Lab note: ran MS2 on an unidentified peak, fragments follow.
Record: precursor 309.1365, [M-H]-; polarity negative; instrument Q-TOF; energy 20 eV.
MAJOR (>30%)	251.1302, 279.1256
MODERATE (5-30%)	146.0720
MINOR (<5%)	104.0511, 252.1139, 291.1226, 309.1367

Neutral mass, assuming [M-H]-: 309.1365 + 1.0073 = 310.1438 Da.
Formula: C17H18N4O2, +2.6 ppm, RDBE 11 (one of 32 candidates at 10 ppm).
Sub-formulas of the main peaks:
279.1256 C16H15N4O-, loss of formaldehyde (CH2O)
251.1302 C15H15N4-, loss of C2H2O2
146.0720 C8H8N3-, loss of C9H9NO2
Here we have N-(2-hydroxy-1-phenylethyl)-1,6-dimethyl-1H-pyrazolo[3,4-b]pyridine-4-carboxamide, C17H18N4O2, whose SMILES is Cc1cc(C(=O)NC(CO)c2ccccc2)c2cnn(C)c2n1.
